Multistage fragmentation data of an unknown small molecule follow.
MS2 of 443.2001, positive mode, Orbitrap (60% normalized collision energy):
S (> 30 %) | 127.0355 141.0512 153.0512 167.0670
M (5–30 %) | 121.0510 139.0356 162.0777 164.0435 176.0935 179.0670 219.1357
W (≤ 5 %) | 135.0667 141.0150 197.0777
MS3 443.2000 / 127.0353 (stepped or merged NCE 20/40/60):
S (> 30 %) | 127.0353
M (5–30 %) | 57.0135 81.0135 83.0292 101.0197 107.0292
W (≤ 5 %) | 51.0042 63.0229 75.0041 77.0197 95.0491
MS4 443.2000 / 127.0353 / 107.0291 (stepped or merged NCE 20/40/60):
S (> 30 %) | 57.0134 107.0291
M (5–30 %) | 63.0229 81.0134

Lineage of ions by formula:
C22H25F2N6O2+, minus C15H20N6O2 gives C7H5F2+, minus FH gives C7H4F+
{"adduct": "[M+H]+", "formula": "C22H24F2N6O2", "smiles": "N1(c2nccn3cnnc23)CCN(C(=O)C2(c3ccc(F)cc3F)CCOCC2)CC1C"}
